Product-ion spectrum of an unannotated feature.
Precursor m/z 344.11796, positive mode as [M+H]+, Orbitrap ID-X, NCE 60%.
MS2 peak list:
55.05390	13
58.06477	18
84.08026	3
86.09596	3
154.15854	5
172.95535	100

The [M+H]+ assignment implies a neutral mass of 344.11796 - 1.0073 = 343.1107 Da.
32 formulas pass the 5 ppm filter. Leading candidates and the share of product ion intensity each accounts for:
C17H23Cl2NO2 +0.3 ppm, 100%
C11H20F2N3O5P -0.5 ppm, 100%
C16H23ClNO3P +0.8 ppm, 100%
Fragment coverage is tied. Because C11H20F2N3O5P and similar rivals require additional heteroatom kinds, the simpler C17H23Cl2NO2 is chosen (+0.3 ppm; RDBE 6).
With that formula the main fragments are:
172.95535 C7H3Cl2O+, loss of C10H21NO
154.15854 C10H20N+, loss of C7H4Cl2O2
58.06477 C3H8N+, loss of C14H16Cl2O2
55.05390 C4H7+, loss of C13H17Cl2NO2
What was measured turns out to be CC(CN1C(C)CCCC1C)OC(=O)c1ccc(Cl)cc1Cl, i.e. C17H23Cl2NO2.
